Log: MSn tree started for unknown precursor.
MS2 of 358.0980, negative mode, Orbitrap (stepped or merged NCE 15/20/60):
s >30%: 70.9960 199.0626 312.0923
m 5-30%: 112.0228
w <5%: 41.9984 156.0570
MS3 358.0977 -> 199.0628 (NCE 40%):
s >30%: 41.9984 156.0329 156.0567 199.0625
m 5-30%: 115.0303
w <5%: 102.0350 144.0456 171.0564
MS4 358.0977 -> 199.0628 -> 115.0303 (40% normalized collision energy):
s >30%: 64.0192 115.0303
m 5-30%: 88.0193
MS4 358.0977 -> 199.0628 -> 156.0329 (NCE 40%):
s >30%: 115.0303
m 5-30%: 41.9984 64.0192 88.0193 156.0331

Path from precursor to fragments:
C16H16N5O3S- -(C6H9NO2S)-> C10H7N4O- -(CH3N2)-> C9H4N2O-
{"adduct": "[M+HCOO]-", "formula": "C15H15N5OS", "smiles": "Cc1nc(-c2cccc(NC(=O)c3sc(C)nc3C)c2)n[nH]1"}
